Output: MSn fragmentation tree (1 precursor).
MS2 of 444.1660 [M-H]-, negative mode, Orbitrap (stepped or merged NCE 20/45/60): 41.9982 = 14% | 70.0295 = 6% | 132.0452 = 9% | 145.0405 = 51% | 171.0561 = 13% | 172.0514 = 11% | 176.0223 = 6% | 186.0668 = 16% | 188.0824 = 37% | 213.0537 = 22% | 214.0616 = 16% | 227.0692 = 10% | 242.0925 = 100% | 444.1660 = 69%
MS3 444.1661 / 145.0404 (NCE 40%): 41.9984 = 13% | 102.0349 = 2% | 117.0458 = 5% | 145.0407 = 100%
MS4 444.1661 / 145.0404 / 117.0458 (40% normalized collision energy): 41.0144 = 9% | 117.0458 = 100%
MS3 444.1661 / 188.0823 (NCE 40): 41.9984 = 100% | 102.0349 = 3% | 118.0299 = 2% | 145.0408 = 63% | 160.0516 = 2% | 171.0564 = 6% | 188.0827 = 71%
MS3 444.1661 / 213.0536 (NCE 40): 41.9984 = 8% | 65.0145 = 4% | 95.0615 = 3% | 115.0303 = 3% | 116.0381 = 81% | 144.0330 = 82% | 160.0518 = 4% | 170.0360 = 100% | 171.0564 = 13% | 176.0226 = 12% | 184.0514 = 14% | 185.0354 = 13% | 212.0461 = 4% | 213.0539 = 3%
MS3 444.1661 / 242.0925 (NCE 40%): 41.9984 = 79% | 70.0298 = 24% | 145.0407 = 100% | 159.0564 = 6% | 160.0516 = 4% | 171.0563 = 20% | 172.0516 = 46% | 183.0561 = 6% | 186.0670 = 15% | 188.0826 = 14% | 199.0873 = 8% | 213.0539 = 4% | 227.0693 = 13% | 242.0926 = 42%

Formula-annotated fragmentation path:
C24H22N5O4-, minus C16H17N3O3 gives C8H5N2O-, minus CO gives C7H5N2-
C24H22N5O4-, minus C14H12N2O3 gives C10H10N3O-
C24H22N5O4-, minus C13H15N2O2 gives C11H7N3O2-
C24H22N5O4-, minus C11H10N2O2 gives C13H12N3O2-
Q: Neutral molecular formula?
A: C24H23N5O4
Q: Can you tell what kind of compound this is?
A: Organoheterocyclic compounds > Diazanaphthalenes > Benzodiazines
Q: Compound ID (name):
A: Fumiquinazoline a
Q: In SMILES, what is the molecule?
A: CC1NC2N(C1=O)c1ccccc1C2(O)CC1C(=O)NC(C)c2nc3ccccc3c(=O)n21
